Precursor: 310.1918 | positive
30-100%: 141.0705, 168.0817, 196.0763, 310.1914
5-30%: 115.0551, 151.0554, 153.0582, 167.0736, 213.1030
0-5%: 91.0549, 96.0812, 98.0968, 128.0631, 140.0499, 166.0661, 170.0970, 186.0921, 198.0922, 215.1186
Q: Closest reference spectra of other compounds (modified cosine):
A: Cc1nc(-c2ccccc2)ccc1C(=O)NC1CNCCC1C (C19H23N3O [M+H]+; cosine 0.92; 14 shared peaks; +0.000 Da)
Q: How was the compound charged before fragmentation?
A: [M+H]+
Q: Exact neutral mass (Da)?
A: 309.1841
Q: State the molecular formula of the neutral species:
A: C19H23N3O
Q: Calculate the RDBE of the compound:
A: 10
Q: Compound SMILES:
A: c1ccccc1-c1ccc(C(=O)NC2CCNCC2C)c(C)n1
Q: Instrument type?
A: Bruker timsTOF Pro 2
Q: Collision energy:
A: stepped 20/40/60 eV
Q: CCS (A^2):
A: 184.7
